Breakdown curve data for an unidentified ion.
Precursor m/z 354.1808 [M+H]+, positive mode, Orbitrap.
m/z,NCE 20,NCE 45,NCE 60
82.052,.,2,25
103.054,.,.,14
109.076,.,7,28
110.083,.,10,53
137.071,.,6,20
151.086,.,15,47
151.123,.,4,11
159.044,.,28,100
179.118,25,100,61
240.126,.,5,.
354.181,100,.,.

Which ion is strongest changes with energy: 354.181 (C20H24N3O3+) at the low end, 159.044 (C10H7O2+) at the high end.
1. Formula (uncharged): C20H23N3O3
2. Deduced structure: CCn1ccnc1C1OCCCC1NC(=O)c1oc2ccccc2c1C
